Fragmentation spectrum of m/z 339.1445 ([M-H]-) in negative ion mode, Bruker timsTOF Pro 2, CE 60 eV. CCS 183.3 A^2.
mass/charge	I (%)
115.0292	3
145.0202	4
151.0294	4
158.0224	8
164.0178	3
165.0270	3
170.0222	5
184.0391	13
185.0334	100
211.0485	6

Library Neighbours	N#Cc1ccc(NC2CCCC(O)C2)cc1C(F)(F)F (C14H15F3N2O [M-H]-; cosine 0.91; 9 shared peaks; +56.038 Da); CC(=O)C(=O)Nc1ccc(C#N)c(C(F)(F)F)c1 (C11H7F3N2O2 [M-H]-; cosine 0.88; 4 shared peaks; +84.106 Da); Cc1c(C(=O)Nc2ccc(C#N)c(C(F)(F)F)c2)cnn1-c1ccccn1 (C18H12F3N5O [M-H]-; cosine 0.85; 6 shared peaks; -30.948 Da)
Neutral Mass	340.1511
Candidate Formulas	C18H23ClF2N2 (0.0 ppm), C16H19F3N4O (+2.0 ppm), C12H21N8O2P (-2.2 ppm), C11H22F2N6O2S (+7.3 ppm), C11H26ClN6O2P (-7.5 ppm); 50 CHNOPSFCl formulas within 10 ppm
Formula	C16H19F3N4O
Fragments	211.0485 C10H6F3N2-; 185.0334 C8H4F3N2-; 184.0391 C9H5F3N-; 170.0222 C8H3F3N-; 158.0224 C7H3F3N-
Smiles	CNC(=O)CN1CCC(Nc2ccc(C#N)c(C(F)(F)F)c2)CC1
